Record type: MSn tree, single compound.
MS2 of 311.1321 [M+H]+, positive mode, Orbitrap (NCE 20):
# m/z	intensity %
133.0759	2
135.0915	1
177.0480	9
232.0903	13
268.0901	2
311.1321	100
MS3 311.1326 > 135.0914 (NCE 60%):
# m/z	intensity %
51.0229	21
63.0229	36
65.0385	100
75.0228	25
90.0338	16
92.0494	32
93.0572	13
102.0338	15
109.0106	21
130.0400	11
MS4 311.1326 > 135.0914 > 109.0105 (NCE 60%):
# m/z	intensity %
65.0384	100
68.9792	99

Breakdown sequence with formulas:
C17H19N4S+ -(C9H8N2S)-> C8H11N2+
1. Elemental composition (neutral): C17H18N4S
2. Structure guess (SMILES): c1ccc2c(N3CCN(Cc4ccncc4)CC3)nsc2c1
3. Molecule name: 3-{4-[(pyridin-4-yl)methyl]piperazin-1-yl}-1,2-benzothiazole
